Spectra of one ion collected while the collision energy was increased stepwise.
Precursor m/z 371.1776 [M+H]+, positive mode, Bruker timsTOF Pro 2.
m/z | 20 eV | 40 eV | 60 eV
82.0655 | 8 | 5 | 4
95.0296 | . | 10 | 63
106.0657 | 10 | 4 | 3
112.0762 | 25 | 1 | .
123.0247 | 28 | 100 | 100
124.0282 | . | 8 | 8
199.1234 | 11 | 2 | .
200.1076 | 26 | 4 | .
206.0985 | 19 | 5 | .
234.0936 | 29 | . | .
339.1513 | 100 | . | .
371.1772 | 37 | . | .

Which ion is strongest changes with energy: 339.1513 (C20H20FN2O2+) at the low end, 123.0247 (C7H4FO+) at the high end.
FRAGMENTS: 339.1513 C20H20FN2O2+; 234.0936 C13H13FNO2+; 206.0985 C12H13FNO+; 200.1076 C13H14NO+; 199.1234 C13H15N2+; 123.0247 C7H4FO+; 112.0762 C6H10NO+; 95.0296 C6H4F+
FORMULA: C21H23FN2O3
SMILES: COCc1cccc(NC(=O)C2CCN(C(=O)c3ccc(F)cc3)CC2)c1
